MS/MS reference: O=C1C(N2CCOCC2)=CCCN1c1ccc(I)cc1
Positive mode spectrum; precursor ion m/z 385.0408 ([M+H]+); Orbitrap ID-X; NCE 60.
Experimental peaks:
tall (over 30%): 171.092 [C11H11N2+] 82.065 [C5H8N+] 186.115 [C12H14N2+]
medium (5 to 30%): 313.020 [C12H14IN2+] 231.962 [C7H7IN+] 105.057 [C7H7N+] 94.065 [C6H8N+] 110.060 [C6H8NO+] 96.081 [C6H10N+] 55.054 [C4H7+] 67.041 [C4H5N+] 341.014 [C13H14IN2O+] 185.107 [C12H13N2+] 68.049 [C4H6N+] 172.076 [C11H10NO+] 214.110 [C13H14N2O+]
